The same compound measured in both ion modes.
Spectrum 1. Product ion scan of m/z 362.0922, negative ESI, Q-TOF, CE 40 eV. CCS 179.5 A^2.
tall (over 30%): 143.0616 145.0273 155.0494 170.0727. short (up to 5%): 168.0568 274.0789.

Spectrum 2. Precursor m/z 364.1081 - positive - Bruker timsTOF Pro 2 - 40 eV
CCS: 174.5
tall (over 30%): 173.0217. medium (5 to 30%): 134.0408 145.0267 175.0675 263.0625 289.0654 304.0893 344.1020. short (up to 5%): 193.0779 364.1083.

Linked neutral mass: 363.0995 from 362.0922 as [M-H]-; 363.1008 from 364.1081 as [M+H]+
formula	C18H13F4N3O
fragments	from the [M+H]+ precursor, 344.1020 C18H13F3N3O+, 304.0893 C18H11FN3O+, 263.0625 C16H8FN2O+, 173.0217 C8H4F3O+
smiles	Cc1cc(NC(=O)c2ccccc2C(F)(F)F)n(-c2ccccc2F)n1
